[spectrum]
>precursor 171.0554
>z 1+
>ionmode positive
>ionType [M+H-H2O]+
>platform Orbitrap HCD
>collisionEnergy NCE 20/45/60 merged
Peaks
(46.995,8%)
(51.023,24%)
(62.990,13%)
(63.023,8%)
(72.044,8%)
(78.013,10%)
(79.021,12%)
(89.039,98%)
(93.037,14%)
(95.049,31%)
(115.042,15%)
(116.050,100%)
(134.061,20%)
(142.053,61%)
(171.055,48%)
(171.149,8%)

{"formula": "C10H8N2O2", "fragments": "142.053 C9H6N2+", "rdbe": "8", "smiles": "c1ccccc1-n1ccc(C(=O)O)n1"}
